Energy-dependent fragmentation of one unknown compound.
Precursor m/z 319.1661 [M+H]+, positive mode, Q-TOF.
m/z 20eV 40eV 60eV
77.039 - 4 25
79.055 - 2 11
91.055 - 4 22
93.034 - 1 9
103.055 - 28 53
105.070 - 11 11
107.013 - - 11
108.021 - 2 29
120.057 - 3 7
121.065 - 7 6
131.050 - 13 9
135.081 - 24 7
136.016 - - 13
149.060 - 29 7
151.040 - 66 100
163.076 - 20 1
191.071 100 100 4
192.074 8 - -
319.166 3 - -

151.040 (C8H7O3+) becomes the base peak at high energy, while 191.071 (C11H11O3+) holds that role at low energy.
FRAGMENTS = 191.071 C11H11O3+; 163.076 C10H11O2+; 151.040 C8H7O3+; 149.060 C9H9O2+; 135.081 C9H11O+; 131.050 C9H7O+; 105.070 C8H9+; 103.055 C8H7+
FORMULA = C17H22N2O4
SMILES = COc1cc(OC2CC2)ccc1C(=O)NC1CCC(=O)NC1C
NAME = 4-cyclopropoxy-2-methoxy-N-(2-methyl-6-oxopiperidin-3-yl)benzamide
